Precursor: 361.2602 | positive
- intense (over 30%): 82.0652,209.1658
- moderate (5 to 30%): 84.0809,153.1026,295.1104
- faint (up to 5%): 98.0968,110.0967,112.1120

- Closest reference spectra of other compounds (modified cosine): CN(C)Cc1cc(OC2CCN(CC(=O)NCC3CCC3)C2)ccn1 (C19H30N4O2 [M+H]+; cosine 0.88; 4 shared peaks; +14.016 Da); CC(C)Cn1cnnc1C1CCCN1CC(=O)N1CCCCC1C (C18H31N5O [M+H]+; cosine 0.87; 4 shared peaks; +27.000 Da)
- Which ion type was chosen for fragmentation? [M+H]+
- What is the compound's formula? C20H32N4O2
- What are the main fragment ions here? 209.1658 C12H21N2O+, 153.1026 C8H13N2O+, 110.0967 C7H12N+, 98.0968 C6H12N+, 84.0809 C5H10N+, 82.0652 C5H8N+
- Note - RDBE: 7
- Compound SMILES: CC1CCCN(C(=O)CN2CCC(Oc3ccnc(CN(C)C)c3)C2)C1
- Chemical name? 2-[3-({2-[(dimethylamino)methyl]pyridin-4-yl}oxy)pyrrolidin-1-yl]-1-(3-methylpiperidin-1-yl)ethan-1-one
- MS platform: Bruker timsTOF Pro 2
- CE: 40 eV
- CCS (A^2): 186.6
